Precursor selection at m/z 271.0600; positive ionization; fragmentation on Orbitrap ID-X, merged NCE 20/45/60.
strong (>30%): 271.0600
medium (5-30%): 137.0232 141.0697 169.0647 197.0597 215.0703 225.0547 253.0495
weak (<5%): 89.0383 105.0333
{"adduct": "[M+H]+", "neutral_losses": "H2O (water) to 253.0495", "formula": "C15H10O5", "smiles": "O=c1c(-c2ccc(O)c(O)c2)coc2cc(O)ccc12", "name": "3',4',7-Trihydroxyisoflavone", "main_family": "Fabaceae"}
